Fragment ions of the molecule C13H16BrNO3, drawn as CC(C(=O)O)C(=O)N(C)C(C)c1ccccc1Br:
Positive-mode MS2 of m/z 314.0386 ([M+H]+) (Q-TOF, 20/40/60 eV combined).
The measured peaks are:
77.039	15	C6H5+
78.047	11	C6H6+
103.055	30	C8H7+
104.063	83	C8H8+
114.055	42	C5H8NO2+
132.066	23	C5H10NO3+
182.981	100	C8H8Br+
314.039	2	C13H17BrNO3+
